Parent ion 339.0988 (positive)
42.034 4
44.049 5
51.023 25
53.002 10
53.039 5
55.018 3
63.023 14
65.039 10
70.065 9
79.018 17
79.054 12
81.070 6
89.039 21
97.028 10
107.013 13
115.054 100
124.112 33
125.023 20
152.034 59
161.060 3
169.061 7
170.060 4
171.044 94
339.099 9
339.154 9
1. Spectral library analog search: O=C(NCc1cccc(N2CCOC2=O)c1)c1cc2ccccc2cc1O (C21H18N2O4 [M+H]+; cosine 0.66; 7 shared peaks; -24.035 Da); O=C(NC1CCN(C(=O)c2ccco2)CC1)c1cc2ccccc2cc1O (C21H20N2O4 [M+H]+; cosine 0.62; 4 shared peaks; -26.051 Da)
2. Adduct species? [M+H]+
3. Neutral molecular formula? C18H14N2O5
4. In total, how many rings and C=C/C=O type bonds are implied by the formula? 13
5. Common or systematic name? Hydroxy-Dynasore
6. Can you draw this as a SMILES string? O=C(NN=Cc1cc(O)c(O)cc1O)c1cc2ccccc2cc1O
7. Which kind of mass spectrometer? Orbitrap ID-X, MSn scans merged into one pseudo-MS2
8. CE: merged NCE 20/40/45/60
